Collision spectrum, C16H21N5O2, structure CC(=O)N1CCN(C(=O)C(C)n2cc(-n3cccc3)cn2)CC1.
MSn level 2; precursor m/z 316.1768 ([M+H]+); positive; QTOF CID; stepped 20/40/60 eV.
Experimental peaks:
m/z 85.076; 94 | 87.092; 77 | 92.050; 90 | 106.066; 112 | 113.108; 109 | 129.103; 83 | 133.076; 286 | 141.103; 109 | 155.118; 67 | 160.087; 760 | 274.167; 371 | 316.177; 1000
Collision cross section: 171.6
